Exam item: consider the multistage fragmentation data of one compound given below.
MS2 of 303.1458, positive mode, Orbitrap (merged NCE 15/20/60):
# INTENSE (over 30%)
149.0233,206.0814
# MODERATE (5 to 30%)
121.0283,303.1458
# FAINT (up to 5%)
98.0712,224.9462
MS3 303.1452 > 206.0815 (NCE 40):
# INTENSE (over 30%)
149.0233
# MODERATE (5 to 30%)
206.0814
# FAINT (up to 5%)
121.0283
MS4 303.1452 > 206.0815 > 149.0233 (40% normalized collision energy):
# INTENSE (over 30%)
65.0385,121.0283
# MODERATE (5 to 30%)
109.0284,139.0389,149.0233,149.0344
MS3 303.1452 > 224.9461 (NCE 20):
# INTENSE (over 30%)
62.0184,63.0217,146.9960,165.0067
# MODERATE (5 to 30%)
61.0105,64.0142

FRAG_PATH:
C15H19N4O3+ -(C4H7N3)-> C11H12NO3+ -(C3H7N)-> C8H5O3+
1. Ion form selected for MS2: [M+H]+
2. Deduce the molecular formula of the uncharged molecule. C15H18N4O3
3. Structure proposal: N(CC(C)n1nc(C)nc1C)C(=O)c1ccc2c(c1)OCO2
